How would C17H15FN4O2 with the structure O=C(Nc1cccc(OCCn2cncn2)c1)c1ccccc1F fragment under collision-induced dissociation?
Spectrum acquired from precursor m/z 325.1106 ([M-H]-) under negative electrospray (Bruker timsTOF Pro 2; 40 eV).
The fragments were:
strong (>30%): 134.025 [C7H4NO2-] 95.031 [C6H4F-]
medium (5-30%): 75.025 210.055 [C13H8NO2-]
weak (<5%): 209.047 68.026 [C2H2N3-]
